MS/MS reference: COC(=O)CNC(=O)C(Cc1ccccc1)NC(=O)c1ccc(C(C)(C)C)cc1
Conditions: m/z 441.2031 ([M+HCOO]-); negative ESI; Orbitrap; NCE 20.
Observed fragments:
big peaks (>30%)	218.0807 395.1957 [C23H27N2O4-]
mid-size peaks (5-30%)	44.9975 [CHO2-] 176.1065 186.0546 363.1681
